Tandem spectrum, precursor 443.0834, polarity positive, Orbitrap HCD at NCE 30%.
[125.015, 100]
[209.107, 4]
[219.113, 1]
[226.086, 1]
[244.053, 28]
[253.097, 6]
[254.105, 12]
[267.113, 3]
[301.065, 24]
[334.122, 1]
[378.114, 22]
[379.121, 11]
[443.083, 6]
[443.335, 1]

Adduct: [M+H]+
Candidate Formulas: C22H19ClN2O4S (+1.6 ppm), C21H21Cl2FO5 (+2.5 ppm), C15H27ClF3O3PS2 (-4.2 ppm); 176 CHNOPSFCl formulas within 5 ppm
Formula: C22H19ClN2O4S
Diagnostic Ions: 125.015 = chlorobenzyl
Smiles: Cc1ccc2c(c1)N(C)C(=O)c1cc(NS(=O)(=O)Cc3ccccc3Cl)ccc1O2
